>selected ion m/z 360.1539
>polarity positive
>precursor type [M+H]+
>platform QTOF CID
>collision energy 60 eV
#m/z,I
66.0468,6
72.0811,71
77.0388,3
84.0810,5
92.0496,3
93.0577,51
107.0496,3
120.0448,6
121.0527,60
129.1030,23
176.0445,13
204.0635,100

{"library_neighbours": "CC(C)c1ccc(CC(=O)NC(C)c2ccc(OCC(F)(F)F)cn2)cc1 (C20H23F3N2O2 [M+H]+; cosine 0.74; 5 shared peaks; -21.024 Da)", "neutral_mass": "359.1457", "formula": "C16H20F3N3O3", "fragments": "204.0635 C9H9F3NO+, 129.1030 C6H13N2O+, 121.0527 C7H7NO+, 120.0448 C7H6NO+, 107.0496 C7H7O+, 93.0577 C6H7N+, 84.0810 C5H10N+, 72.0811 C4H10N+", "diagnostic_ions": "77.0388 = phenyl", "groups": "amide, aniline nitrogen, benzene ring, pyrrolidine, trifluoromethyl", "smiles": "O=C(CNc1cccc(OCC(F)(F)F)c1)NCC(=O)N1CCCC1"}
